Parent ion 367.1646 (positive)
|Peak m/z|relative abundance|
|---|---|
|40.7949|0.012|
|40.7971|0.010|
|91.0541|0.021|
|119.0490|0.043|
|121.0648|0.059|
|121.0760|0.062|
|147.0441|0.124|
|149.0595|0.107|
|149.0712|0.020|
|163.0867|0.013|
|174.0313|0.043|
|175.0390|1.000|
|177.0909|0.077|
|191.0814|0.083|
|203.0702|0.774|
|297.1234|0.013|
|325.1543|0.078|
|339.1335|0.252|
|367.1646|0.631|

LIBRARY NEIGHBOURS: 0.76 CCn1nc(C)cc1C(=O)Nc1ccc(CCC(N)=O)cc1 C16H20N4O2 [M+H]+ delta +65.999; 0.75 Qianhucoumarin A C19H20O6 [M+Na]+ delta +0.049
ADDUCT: [M+H]+
NEUTRAL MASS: 366.1580
FORMULA: C21H22N2O4
FRAGMENTS: 339.1335 C19H19N2O4+; 203.0702 C12H11O3+; 175.0390 C10H7O3+; 149.0595 C9H9O2+; 147.0441 C9H7O2+
CLASS: Benzene and substituted derivatives / Anilides
SMILES: CCOc1ccc2oc(C)c(C(=O)Nc3ccc(N(C)C(C)=O)cc3)c2c1
NAME: 5-ETHOXY-2-METHYL-N-[4-(N-METHYLACETAMIDO)PHENYL]-1-BENZOFURAN-3-CARBOXAMIDE
INSTRUMENT: Orbitrap ID-X
COLLISION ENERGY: merged NCE 20/30/60
